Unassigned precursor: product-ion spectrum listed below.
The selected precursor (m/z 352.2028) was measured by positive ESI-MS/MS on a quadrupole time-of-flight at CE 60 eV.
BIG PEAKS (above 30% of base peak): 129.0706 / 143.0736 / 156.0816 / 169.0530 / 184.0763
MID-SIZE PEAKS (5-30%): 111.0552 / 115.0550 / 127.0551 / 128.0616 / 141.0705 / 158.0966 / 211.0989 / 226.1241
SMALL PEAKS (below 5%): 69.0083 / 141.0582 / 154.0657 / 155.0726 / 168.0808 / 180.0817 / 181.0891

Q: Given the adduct [M+H]+, what is the neutral mass? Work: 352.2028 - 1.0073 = 351.1955 Da.
Tolerance 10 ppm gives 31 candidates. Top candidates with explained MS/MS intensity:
C14H25N9S +0.5 ppm, 87%
C21H25N3O2 +2.4 ppm, 100%
C16H26ClN7 +4.8 ppm, 95%
C14H22FN9O +6.8 ppm, 98%
best_formula=C21H25N3O2 ppm_error=+2.4 rdbe=11
Proposed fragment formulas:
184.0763 C12H10NO+, loss of C9H16N2O
169.0530 C11H7NO+, loss of C10H19N2O
158.0966 C11H12N+, loss of C10H14N2O2
156.0816 C11H10N+, loss of C10H16N2O2
143.0736 C10H9N+, loss of C11H17N2O2
129.0706 C10H9+, loss of C11H17N3O2
127.0551 C10H7+, loss of C11H19N3O2
Structural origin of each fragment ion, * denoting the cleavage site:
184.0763 *C(=O)N(C)c1cccc2ccccc12
169.0530 *C(=O)N(*)c1cccc2ccccc12
158.0966 *N(C)c1cccc2ccccc12
156.0816 *N(C)c1cccc2ccccc12
The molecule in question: 4-(3-tert-butyl-1,2,4-oxadiazol-5-yl)-N-methyl-N-(naphthalen-1-yl)butanamide (C21H25N3O2), SMILES CN(C(=O)CCCc1nc(C(C)(C)C)no1)c1cccc2ccccc12.
